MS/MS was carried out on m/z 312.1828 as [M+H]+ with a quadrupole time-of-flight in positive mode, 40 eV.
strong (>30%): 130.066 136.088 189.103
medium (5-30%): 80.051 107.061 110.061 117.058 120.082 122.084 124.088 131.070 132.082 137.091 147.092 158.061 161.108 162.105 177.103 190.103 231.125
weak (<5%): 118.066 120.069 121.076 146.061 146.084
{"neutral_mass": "311.1746", "precursor_ion": "C17H22N5O+", "fragments": "189.103 C11H13N2O+, 161.108 C10H13N2+, 158.061 C10H8NO+, 136.088 C7H10N3+, 132.082 C9H10N+, 130.066 C9H8N+, 124.088 C6H10N3+, 80.051 C5H6N+", "formula": "C17H21N5O", "rdbe": "10", "groups": "lactam; aniline nitrogen; pyridine; pyrimidine", "smiles": "Cc1cnc(NCC2CC(=O)N(C)C2c2ccncc2)nc1C"}
